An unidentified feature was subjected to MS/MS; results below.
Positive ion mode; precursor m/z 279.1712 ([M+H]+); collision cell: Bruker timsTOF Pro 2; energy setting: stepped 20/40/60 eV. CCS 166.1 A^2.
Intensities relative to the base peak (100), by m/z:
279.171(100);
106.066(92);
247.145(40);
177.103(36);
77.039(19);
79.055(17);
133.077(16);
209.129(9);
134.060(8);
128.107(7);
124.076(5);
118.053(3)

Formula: C15H22N2O3
Smiles: CCc1ccnc(C(=O)N(CCOC)C2CCOC2)c1
Name: 4-ethyl-N-(2-methoxyethyl)-N-(oxolan-3-yl)pyridine-2-carboxamide
